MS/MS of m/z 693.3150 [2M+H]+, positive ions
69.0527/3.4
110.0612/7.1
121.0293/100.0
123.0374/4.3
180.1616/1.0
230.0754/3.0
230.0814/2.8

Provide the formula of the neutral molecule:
C18H22N2O5
Formula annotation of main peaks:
121.0293 C7H5O2+, 110.0612 C6H8NO+
Rings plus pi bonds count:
9
Assigned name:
methyl 3-(1-{4-[(3,5-dimethyl-1,2-oxazol-4-yl)methoxy]phenyl}-N-methylformamido)propanoate
Structure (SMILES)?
COC(=O)CCN(C)C(=O)c1ccc(OCc2c(C)noc2C)cc1
Instrument:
Bruker timsTOF Pro 2
CE:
60 eV
Collision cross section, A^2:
252.0
